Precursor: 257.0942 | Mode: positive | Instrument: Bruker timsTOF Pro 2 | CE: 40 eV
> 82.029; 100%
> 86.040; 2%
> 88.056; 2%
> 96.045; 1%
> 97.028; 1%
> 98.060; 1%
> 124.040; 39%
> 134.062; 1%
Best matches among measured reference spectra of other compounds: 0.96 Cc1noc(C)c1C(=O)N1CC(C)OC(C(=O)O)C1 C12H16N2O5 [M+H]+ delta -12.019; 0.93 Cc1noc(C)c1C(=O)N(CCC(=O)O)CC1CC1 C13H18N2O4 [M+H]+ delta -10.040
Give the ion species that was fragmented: [M+H]+
Computed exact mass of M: 256.0859
Possible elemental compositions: C9H18FO5P (-2.6 ppm), C11H13FN2O4 (+3.9 ppm), C9H15F3N2OS (+4.7 ppm), C11H14ClFN4 (-8.5 ppm); 24 CHNOPSFCl formulas within 10 ppm
Provide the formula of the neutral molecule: C11H13FN2O4
What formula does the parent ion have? C11H14FN2O4+
Fragmentation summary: 82.029 C4H4NO+
Which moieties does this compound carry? carboxylic acid; amide; pyrrolidine
Assigned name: 1-(3,5-dimethyl-1,2-oxazole-4-carbonyl)-3-fluoropyrrolidine-3-carboxylic acid
Resolved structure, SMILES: Cc1noc(C)c1C(=O)N1CCC(F)(C(=O)O)C1
